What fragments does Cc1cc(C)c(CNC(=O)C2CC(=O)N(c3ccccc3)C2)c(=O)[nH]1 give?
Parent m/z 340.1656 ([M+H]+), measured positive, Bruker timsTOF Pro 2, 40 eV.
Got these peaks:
93.058 4
106.065 2
108.081 11
124.076 5
136.076 100
CCS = 176.6
